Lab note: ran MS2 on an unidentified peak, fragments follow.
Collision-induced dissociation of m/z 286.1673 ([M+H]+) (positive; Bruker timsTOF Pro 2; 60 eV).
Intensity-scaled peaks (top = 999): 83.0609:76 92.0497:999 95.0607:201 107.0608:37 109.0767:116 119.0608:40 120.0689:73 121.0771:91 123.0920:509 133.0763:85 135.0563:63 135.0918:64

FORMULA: C15H19N5O
NAME: 3-(1-methyl-1H-imidazol-2-yl)-N-[(pyridin-2-yl)methyl]pyrrolidine-1-carboxamide
SMILES: N(Cc1ccccn1)C(=O)N1CCC(c2nccn2C)C1
